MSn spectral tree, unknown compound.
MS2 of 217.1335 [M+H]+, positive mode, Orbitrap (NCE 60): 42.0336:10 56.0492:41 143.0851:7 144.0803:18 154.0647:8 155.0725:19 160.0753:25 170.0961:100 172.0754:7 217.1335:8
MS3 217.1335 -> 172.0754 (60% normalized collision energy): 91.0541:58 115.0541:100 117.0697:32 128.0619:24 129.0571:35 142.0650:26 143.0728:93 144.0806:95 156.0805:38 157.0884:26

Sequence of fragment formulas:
C13H17N2O+ -(C2H7N)-> C11H10NO+
Top-ranked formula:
C13H16N2O
Tentative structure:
Cc1ccc2c(c1)NC(=O)C21CCNCC1
